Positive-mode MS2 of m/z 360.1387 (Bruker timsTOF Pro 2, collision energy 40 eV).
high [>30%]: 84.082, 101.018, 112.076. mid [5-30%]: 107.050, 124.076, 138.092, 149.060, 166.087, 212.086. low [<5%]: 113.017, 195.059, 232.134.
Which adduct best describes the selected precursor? [M+H]+. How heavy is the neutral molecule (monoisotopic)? 359.1304. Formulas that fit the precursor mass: C18H19ClFN5 (+0.3 ppm), C12H20F3N3O6 (+2.8 ppm), C18H21N3O3S (+3.0 ppm), C13H22ClN7OS (+5.3 ppm), C18H24ClF2NS (+7.8 ppm); 78 CHNOPSFCl formulas within 10 ppm. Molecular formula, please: C18H21N3O3S. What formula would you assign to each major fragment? 112.076 C6H10NO+, 101.018 C3H5N2S+, 84.082 C5H10N+. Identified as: 1-(3-phenoxypropanoyl)-N-(1,3-thiazol-2-yl)piperidine-3-carboxamide. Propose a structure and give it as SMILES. O=C(Nc1nccs1)C1CCCN(C(=O)CCOc2ccccc2)C1.
